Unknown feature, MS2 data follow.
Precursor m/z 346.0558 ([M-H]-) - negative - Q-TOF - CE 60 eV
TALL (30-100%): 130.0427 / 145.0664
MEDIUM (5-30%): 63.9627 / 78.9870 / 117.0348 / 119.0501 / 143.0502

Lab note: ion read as [M-H]-, so M = 346.0558 + 1.0073 = 347.0631 Da.
Got 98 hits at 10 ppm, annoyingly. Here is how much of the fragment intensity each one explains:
C8H16F2N5O4PS +0.6 ppm, 100%
C17H14FNO4S +0.9 ppm, 100%
C10H14FN7O2S2 -1.1 ppm, 100%
C14H15F2NO5S -2.4 ppm, 100%
C11H18N5O2PS2 -2.5 ppm, 100%
Fragments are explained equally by C17H14FNO4S and C10H14FN7O2S2; identified formula C17H14FNO4S (+0.9 ppm, RDBE 11).
Annotated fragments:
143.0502 C10H7O-, loss of C7H6FNO3S
130.0427 C9H6O-, loss of C8H7FNO3S
119.0501 C8H7O-, loss of C9H6FNO3S
117.0348 C8H5O-, loss of C9H8FNO3S
78.9870 CH3O2S-, loss of C16H10FNO2
Record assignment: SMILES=CS(=O)(=O)Cc1c(C(=O)Nc2cccc(F)c2)oc2ccccc12; formula=C17H14FNO4S
